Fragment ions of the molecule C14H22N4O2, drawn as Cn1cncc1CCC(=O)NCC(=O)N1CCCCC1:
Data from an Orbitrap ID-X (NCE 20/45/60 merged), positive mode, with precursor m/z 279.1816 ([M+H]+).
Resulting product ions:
strong (>30%): 279.1817 [C14H23N4O2+] 95.0601 [C5H7N2+] 166.0973 [C8H12N3O+]
medium (5-30%): 86.0961 [C5H12N+] 137.0707 [C7H9N2O+] 194.0924 [C9H12N3O2+] 109.0758 [C6H9N2+] 143.1177 [C7H15N2O+]
weak (<5%): 84.0805 [C5H10N+] 83.0601 [C4H7N2+] 110.0836 [C6H10N2+]
